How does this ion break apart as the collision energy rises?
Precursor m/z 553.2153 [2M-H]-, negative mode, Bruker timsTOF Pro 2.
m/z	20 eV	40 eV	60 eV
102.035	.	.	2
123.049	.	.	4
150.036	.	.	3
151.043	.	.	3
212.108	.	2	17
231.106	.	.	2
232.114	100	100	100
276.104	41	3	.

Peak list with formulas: 276.104 C15H15FNO3-, 232.114 C14H15FNO-, 212.108 C14H14NO-. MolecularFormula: C15H16FNO3. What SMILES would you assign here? O=C(O)Cc1ccc(NC(=O)C2CC=CCC2)cc1F.
